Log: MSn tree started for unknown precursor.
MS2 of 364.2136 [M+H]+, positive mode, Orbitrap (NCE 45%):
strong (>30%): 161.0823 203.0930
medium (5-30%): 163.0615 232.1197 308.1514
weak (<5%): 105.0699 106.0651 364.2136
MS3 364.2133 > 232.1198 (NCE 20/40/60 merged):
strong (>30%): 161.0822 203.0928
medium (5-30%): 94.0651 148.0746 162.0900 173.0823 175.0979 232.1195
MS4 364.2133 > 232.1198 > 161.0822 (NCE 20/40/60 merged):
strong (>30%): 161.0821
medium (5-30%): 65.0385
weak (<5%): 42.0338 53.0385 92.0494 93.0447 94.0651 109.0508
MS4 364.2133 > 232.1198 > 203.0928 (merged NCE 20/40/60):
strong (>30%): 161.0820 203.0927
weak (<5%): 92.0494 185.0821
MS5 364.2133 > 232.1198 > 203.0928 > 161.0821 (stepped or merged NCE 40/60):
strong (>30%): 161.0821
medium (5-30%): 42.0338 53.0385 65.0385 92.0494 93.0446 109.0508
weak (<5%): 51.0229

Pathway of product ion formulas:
C21H26N5O+ -(C10H12)-> C11H14N5O+ -(C3H5NO)-> C8H9N4+
C21H26N5O+ -(C10H12)-> C11H14N5O+ -(CH3N)-> C10H11N4O+ -(C2H2O)-> C8H9N4+
Which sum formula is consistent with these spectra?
C21H25N5O
SMILES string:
Cc1nc2ncnn2c(C)c1CCC(=O)N1CC(C)(C)C1c1ccccc1
